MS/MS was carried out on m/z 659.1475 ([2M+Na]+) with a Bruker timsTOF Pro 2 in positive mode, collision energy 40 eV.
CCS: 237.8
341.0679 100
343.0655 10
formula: C14H14N4O3S
precursor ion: C28H28N8NaO6S2+
rdbe: 10
